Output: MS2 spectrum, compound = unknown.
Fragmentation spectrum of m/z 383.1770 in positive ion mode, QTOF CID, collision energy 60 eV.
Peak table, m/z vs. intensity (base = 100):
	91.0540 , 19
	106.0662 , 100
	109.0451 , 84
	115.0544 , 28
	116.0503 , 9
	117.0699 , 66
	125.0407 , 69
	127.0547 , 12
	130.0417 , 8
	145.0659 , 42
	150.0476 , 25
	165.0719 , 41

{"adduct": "[M+H]+", "diagnostic_ions": "109.0451 = fluorobenzyl, 91.0540 = benzyl/tropylium", "formula": "C22H23FN2O3", "rdbe": "12", "smiles": "O=C(Cc1ccc(NC(=O)C2CC2)cc1)NC1CCCOc2c(F)cccc21"}
